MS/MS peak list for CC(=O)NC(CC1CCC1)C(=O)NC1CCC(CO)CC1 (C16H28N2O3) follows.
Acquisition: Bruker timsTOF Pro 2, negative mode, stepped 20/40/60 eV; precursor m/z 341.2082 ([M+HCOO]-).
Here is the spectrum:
m/z 141.103 | ab 6; m/z 235.182 | ab 8; m/z 253.193 | ab 49; m/z 295.204 | ab 100
CCS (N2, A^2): 189.1
